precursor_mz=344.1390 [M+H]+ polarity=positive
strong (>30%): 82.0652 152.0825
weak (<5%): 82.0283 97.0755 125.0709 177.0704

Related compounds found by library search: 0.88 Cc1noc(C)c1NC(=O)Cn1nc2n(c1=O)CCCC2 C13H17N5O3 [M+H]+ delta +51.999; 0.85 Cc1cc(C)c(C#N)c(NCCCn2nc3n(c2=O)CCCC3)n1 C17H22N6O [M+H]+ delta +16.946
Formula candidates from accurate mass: C13H21N5O4S (+0.9 ppm), C11H20F3N5O2S (+8.0 ppm), C13H22ClN7S (-8.4 ppm), C17H23ClFNO3 (-9.7 ppm); 57 CHNOPSFCl formulas within 10 ppm
Give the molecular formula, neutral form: C13H21N5O4S
Major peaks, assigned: 152.0825 C7H10N3O+; 82.0652 C5H8N+
Loss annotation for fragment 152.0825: C6H12N2O3S
rdbe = 6
Substructures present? amide; sulfonamide; piperazine
Output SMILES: S(C)(=O)(=O)N1CCN(C(=O)Cn2nc3n(c2=O)CCCC3)CC1
Instrument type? Bruker timsTOF Pro 2
CE: 60 eV
Collision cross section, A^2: 170.8
